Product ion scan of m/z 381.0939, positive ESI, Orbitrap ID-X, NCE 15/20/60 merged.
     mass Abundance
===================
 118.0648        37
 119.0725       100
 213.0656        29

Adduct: [M+H]+
Formula: C17H20N2O4S2
Groups: aniline nitrogen; sulfonamide; benzene ring
Smiles: Cc1ccc(S(=O)(=O)N2CCc3ccccc32)c(C)c1NS(C)(=O)=O
